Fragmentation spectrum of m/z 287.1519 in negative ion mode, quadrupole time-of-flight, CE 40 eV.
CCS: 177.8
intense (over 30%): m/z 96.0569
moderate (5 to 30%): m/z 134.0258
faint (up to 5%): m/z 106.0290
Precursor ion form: [M-H]-
Which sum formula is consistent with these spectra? C15H20N4O2
Interpreted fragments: 134.0258 C7H4NO2-, 106.0290 C6H4NO-, 96.0569 C4H6N3-
Propose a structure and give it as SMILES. COc1ccc(NC(=O)CC(C)n2nc(C)nc2C)cc1
